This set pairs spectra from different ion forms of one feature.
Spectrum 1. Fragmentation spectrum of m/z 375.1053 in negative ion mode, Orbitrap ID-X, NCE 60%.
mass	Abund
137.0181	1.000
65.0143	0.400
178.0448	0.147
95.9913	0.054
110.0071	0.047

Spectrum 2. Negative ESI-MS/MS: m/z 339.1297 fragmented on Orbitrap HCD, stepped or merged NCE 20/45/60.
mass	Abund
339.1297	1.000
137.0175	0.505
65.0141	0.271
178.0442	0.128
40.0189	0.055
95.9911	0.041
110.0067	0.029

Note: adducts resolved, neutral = 340.1359 from 375.1053 as [M+Cl]-, 340.1370 from 339.1297 as [M-H]-.
Based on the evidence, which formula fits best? C18H20N4OS. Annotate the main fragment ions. from the [M-H]- precursor, 178.0442 C8H8N3S-, 95.9911 C4H2NS-, 65.0141 C3HN2-, 40.0189 C2H2N-. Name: 3-(2,4-dimethylthiazol-5-yl)-N-(3-phenylpropyl)-1H-pyrazole-5-carboxamide. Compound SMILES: Cc1nc(C)c(-c2cc(C(=O)NCCCc3ccccc3)n[nH]2)s1.
